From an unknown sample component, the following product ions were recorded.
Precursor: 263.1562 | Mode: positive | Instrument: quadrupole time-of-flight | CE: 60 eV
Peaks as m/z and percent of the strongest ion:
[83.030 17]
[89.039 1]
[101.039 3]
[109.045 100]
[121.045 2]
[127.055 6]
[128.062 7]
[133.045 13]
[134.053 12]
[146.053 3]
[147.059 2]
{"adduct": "[M+H]+", "formula": "C15H19FN2O", "smiles": "NC(=O)C1CCN(CC2CC2c2ccc(F)cc2)C1"}
